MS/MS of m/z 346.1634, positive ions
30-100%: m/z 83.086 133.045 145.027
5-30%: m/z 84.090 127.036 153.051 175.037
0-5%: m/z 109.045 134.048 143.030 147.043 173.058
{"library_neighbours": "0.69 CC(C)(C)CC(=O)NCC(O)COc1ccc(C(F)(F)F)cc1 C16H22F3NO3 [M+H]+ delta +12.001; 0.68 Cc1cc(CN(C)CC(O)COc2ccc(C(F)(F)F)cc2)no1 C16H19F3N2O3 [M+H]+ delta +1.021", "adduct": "[M+H]+", "formula": "C17H22F3NO3", "fragments": "175.037 C8H6F3O+, 153.051 C9H7F2+, 145.027 C7H4F3+, 127.036 C7H5F2+, 83.086 C6H11+", "rdbe": "6", "smiles": "O=C(NCC(O)COc1ccc(C(F)(F)F)cc1)C1CCCCC1", "name": "N-{2-hydroxy-3-[4-(trifluoromethyl)phenoxy]propyl}cyclohexanecarboxamide", "instrument": "Bruker timsTOF Pro 2", "collision_energy": "60 eV", "ccs": "185.1"}
